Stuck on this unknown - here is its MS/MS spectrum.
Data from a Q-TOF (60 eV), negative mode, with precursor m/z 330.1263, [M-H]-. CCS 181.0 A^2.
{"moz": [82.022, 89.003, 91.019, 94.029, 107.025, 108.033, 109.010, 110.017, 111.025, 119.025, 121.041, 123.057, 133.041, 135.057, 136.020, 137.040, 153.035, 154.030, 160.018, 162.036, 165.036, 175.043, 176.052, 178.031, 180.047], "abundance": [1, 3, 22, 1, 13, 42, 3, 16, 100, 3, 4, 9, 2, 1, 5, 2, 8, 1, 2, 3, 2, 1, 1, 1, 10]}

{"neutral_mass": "331.1332", "precursor_ion": "C17H17FN3O3-", "fragments": "180.047 C9H7FNO2-; 123.057 C6H7N2O-; 121.041 C6H5N2O-; 119.025 C6H3N2O-; 111.025 C6H4FO-; 108.033 C5H4N2O-; 107.025 C5H3N2O-; 91.019 C6H3O-", "formula": "C17H18FN3O3", "rdbe": "10", "groups": "amide, phenol, methoxy, aniline nitrogen, benzene ring, pyridine, piperazine", "smiles": "COc1ccnc(N2CCN(C(=O)c3ccc(F)cc3O)CC2)c1"}
